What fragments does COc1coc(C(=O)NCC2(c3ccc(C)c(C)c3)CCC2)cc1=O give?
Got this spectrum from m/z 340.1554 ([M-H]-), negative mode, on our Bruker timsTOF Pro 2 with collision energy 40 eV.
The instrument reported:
Tall [over 30%] at m/z 125.0240 [C6H5O3-],110.0014 [C5H2O3-],82.0064 [C4H2O2-].
CCS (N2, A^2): 193.2
